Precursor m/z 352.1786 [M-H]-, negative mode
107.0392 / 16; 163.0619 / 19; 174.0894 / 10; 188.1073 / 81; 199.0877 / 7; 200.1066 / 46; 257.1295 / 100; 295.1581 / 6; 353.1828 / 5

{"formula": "C19H23N5O2", "groups": "amide; benzene ring", "smiles": "CNC(=O)C1Cn2c(C)nnc2CN1C(=O)c1ccc2c(c1)CCCC2", "instrument": "Bruker timsTOF Pro 2", "collision_energy": "20/40/60 eV combined", "ccs": "195.1"}
